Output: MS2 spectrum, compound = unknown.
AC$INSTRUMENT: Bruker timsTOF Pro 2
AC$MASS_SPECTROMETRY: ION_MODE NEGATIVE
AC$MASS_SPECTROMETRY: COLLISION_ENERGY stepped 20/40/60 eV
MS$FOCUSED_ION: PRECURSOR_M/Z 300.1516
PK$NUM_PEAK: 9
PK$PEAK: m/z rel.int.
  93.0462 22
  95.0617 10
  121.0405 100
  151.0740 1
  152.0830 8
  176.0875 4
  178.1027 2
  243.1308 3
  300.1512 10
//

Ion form [M-H]-; neutral M computed as 300.1516 + 1.0073 = 301.1589.
Mass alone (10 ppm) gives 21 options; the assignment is C17H20FN3O, error -0.5 ppm, RDBE 9.
Interpreting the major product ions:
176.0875 C11H11FN-, loss of C6H8N2O
152.0830 C7H10N3O-, loss of C10H9F
121.0405 C6H5N2O-, loss of C11H14FN
95.0617 C5H7N2-, loss of C12H12FNO
93.0462 C5H5N2-, loss of C12H14FNO
Substructures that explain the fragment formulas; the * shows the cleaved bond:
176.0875 *N(C)C(c1ccc(F)cc1)C1CC1
152.0830 *N(C)C(=O)Cc1cc(C)[nH]n1
121.0405 *C(=O)Cc1cc(C)[nH]n1
95.0617 *Cc1cc(C)[nH]n1
Result: N-[cyclopropyl(4-fluorophenyl)methyl]-N-methyl-2-(5-methyl-1H-pyrazol-3-yl)acetamide | C17H20FN3O | Cc1cc(CC(=O)N(C)C(c2ccc(F)cc2)C2CC2)n[nH]1
